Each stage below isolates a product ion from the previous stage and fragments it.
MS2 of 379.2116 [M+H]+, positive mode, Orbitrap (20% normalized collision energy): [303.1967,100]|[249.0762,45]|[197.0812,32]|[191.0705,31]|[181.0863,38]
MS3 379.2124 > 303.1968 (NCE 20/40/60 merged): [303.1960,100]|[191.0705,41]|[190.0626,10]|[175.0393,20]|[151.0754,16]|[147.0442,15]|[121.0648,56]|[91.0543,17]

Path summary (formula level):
C21H31O6+ -(C2H4O3)-> C19H27O3+
1. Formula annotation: C21H30O6
2. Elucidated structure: CCCCCCCCCC(=CC1=C(C)C(=O)C(OC)=C(OC)C1=O)C(=O)O
